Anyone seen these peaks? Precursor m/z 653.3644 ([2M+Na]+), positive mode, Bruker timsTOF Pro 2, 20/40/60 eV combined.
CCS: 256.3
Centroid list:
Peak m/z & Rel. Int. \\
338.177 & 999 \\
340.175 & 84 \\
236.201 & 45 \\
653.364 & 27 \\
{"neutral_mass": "315.1868", "formula": "C16H29NO3S", "name": "(2R)-2-(methanesulfonylmethyl)-1-(3,3,5-trimethylcyclohexanecarbonyl)pyrrolidine", "smiles": "CC1CC(C(=O)N2CCCC2CS(C)(=O)=O)CC(C)(C)C1"}
